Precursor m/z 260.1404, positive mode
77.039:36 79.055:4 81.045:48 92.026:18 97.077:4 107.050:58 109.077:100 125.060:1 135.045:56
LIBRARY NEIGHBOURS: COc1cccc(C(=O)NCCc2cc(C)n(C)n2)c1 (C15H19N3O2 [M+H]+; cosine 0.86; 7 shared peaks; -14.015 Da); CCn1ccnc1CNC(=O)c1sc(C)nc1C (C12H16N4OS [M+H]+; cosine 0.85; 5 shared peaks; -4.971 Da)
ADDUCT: [M+H]+
CANDIDATE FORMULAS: C6H19ClFN7O (+2.9 ppm), C14H17N3O2 (+4.0 ppm), C8H19F2N3O4 (-4.8 ppm); 14 CHNOPSFCl formulas within 10 ppm
FORMULA: C14H17N3O2
FRAGMENTS: 135.045 C8H7O2+, 109.077 C6H9N2+, 107.050 C7H7O+, 81.045 C4H5N2+, 77.039 C6H5+
DIAGNOSTIC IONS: 135.045 = methylenedioxybenzyl or methoxybenzoyl; 77.039 = phenyl
GROUPS: amide, methoxy, benzene ring, imidazole
SMILES: CCn1ccnc1CNC(=O)c1cccc(OC)c1
INSTRUMENT: Bruker timsTOF Pro 2
COLLISION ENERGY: 40 eV
CCS: 164.2
